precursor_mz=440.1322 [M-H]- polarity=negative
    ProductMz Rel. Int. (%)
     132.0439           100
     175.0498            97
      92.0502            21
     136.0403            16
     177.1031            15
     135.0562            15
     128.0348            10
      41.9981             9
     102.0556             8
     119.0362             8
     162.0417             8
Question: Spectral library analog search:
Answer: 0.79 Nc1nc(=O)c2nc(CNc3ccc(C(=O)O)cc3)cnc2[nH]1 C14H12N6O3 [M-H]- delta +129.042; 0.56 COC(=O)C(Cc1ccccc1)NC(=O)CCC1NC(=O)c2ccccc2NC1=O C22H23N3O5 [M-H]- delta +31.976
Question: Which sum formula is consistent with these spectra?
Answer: C19H19N7O6
Question: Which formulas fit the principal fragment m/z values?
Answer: 177.1031 C10H13N2O-; 175.0498 C7H5N5O-; 135.0562 C7H7N2O-; 132.0439 C6H4N4-; 128.0348 C5H6NO3-; 102.0556 C4H8NO2-; 92.0502 C6H6N-; 41.9981 CNO-
Question: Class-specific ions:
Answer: 41.9981 = cyanate
Question: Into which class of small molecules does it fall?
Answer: Carboxylic acids and derivatives / Amino acids, peptides, and analogues
Question: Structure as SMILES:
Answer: Nc1nc(=O)c2nc(CNc3ccc(C(=O)NC(CCC(=O)O)C(=O)O)cc3)cnc2[nH]1
Question: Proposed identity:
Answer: 2-((4-((2-Amino-4-Oxo-1H-Pteridin-6-Yl)Methylamino)Benzoyl)Amino)Pentanedioic Acid
Question: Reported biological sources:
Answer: Arabidopsis thaliana, Angelica sinensis, Phaseolus vulgaris and 2 more
Question: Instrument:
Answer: Orbitrap ID-X
Question: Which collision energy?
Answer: NCE 60%
